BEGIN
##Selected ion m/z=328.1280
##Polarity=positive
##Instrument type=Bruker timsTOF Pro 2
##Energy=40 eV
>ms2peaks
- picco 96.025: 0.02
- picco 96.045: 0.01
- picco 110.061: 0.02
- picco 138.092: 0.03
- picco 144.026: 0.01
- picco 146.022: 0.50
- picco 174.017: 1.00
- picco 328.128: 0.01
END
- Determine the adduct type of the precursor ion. [M+H]+
- Formula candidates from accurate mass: C10H19F6N3S (+1.0 ppm), C13H21F3NO3P (-1.2 ppm), C15H16F3N3O2 (+3.9 ppm), C11H23Cl2N5O2 (-6.6 ppm); 51 CHNOPSFCl formulas within 10 ppm
- Give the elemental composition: C15H16F3N3O2
- Product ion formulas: 174.017 C7H3F3NO+, 146.022 C6H3F3N+
- Key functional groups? amide; lactam; pyridine; piperidine; trifluoromethyl
- SMILES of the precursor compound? CN1CC2C(CCCN2C(=O)c2cccnc2C(F)(F)F)C1=O
